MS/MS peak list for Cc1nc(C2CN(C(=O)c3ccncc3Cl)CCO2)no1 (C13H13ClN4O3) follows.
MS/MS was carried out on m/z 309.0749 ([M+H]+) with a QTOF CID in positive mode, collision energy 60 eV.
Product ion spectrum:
76.018 219 C5H2N+
78.034 216 C5H4N+
84.984 544
111.995 999 C5H3ClN+
113.003 611
114.011 366 C5H5ClN+
139.990 356 C6H3ClNO+
